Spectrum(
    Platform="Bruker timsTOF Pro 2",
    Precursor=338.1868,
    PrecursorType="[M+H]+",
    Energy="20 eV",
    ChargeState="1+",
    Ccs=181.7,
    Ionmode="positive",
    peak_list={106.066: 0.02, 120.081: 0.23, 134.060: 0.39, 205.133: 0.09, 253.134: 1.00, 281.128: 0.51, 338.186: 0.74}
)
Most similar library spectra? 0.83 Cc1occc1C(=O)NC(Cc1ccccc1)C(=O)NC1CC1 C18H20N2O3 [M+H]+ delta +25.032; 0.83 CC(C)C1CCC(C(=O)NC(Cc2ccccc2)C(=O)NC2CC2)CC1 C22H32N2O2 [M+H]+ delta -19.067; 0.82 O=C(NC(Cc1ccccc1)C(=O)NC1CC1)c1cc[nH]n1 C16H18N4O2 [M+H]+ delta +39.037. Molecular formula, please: C20H23N3O2. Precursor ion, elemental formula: C20H24N3O2+. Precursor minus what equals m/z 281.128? C3H7N. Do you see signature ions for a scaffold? 120.081 = phenylalanine immonium. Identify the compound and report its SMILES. O=C(CCc1ccncc1)NC(Cc1ccccc1)C(=O)NC1CC1.
